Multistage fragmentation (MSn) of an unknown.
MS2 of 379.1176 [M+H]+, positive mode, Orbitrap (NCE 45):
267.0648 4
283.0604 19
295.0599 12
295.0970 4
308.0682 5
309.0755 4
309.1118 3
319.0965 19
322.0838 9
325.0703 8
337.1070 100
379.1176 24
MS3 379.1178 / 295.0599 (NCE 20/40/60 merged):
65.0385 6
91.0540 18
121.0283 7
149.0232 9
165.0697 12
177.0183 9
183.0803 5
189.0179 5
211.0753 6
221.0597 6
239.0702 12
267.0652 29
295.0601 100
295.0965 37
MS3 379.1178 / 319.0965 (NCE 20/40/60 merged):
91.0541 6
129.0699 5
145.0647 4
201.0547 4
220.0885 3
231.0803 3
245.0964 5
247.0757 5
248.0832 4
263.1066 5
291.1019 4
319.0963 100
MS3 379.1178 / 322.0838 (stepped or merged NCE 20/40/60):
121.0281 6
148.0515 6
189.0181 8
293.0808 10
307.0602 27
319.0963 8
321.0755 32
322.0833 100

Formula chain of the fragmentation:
C22H19O6+, minus C5H8O gives C17H11O5+
C22H19O6+, minus C2H4O2 gives C20H15O4+
C22H19O6+, minus C3H5O gives C19H14O5+
Question: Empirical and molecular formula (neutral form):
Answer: C22H18O6
Question: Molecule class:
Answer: Phenylpropanoids and polyketides / Isoflavonoids
Question: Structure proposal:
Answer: c12c(cc3occ(-c4ccc(OC(C)=O)cc4)c(=O)c3c1O)OC(C)(C)C=C2
Question: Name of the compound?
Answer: Alpinumisoflavone acetate
